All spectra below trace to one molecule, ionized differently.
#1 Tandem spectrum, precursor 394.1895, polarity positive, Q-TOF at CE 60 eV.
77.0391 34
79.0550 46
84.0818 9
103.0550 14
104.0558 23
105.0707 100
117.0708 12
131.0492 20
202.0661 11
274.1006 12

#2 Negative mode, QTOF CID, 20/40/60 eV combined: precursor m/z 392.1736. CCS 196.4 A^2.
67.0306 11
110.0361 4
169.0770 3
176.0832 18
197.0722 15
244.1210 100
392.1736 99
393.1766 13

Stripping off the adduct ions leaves 393.1822 from 394.1895 as [M+H]+, 393.1809 from 392.1736 as [M-H]-.
Molecular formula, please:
C21H23N5O3
Top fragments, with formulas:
from the [M-H]- precursor, 244.1210 C12H14N5O-; 197.0722 C12H9N2O-; 176.0832 C9H10N3O-; 110.0361 C4H4N3O-; 67.0306 C3H3N2-
Putative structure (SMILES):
O=C(O)c1cnn(C2CCN(C(=O)c3ccnn3CCc3ccccc3)CC2)c1
